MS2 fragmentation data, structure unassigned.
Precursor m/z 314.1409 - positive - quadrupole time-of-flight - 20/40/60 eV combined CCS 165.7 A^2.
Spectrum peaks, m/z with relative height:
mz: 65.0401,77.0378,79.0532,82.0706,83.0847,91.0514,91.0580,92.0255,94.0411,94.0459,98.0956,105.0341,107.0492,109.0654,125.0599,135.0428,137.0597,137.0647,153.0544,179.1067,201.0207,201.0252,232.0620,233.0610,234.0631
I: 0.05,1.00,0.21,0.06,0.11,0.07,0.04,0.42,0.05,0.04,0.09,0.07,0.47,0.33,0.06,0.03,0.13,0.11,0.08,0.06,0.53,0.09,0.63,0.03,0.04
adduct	[M+H]+
formula	C15H23NO4S
smiles	COc1ccc(OC)c(S(=O)(=O)N(C)C2CCCCC2)c1
name	N-cyclohexyl-2,5-dimethoxy-N-methylbenzene-1-sulfonamide
